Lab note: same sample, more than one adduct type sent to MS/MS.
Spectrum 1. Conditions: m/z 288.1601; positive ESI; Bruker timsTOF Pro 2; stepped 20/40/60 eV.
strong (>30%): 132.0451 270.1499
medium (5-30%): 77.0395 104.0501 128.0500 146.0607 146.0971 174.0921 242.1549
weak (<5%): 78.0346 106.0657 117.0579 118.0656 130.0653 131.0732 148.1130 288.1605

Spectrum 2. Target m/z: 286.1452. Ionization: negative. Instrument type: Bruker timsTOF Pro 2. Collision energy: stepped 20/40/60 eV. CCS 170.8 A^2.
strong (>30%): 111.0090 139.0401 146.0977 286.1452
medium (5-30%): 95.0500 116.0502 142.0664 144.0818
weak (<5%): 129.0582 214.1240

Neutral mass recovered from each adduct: 287.1528 from 288.1601 as [M+H]+, 287.1525 from 286.1452 as [M-H]-.
formula: C17H21NO3
fragments: from the [M+H]+ precursor, 270.1499 C17H20NO2+, 242.1549 C16H20NO+, 174.0921 C11H12NO+, 146.0607 C9H8NO+, 132.0451 C8H6NO+
smiles: O=C(CC1(C(=O)O)CCC1)N1CCCCc2ccccc21
